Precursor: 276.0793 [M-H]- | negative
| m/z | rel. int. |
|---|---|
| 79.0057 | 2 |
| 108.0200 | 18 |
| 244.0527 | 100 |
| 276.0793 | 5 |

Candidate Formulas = C13H12FN3O3 (+1.1 ppm), C10H16ClF4NO (+3.3 ppm), C8H18F2NO5P (-9.0 ppm); 33 CHNOPSFCl formulas within 10 ppm
Formula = C13H12FN3O3
Smiles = O=C(Cc1cccc(F)c1)Nc1c[nH]nc1C(=O)OC
Name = methyl 4-[2-(3-fluorophenyl)acetamido]-1H-pyrazole-3-carboxylate
Instrument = Bruker timsTOF Pro 2
Collision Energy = 20/40/60 eV combined
Ccs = 164.2
